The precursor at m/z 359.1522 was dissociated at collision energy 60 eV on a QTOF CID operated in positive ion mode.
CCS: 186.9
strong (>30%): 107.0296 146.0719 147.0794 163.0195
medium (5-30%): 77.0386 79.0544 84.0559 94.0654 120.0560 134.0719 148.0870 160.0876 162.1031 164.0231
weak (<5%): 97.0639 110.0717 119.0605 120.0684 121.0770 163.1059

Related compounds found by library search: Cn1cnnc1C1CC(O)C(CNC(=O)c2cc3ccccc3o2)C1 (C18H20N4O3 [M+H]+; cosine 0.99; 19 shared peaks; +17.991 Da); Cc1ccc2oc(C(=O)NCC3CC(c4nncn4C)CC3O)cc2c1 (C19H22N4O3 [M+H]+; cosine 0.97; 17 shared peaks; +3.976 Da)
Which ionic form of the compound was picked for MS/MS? [M+H]+
What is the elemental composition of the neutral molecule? C18H19FN4O3
Precursor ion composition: C18H20FN4O3+
Write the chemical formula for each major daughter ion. 163.0195 C9H4FO2+, 162.1031 C9H12N3+, 107.0296 C7H4F+, 79.0544 C6H7+, 77.0386 C6H5+
Double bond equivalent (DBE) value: 11
Which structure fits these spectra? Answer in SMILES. Cn1cnnc1C1CC(O)C(CNC(=O)c2cc3cccc(F)c3o2)C1
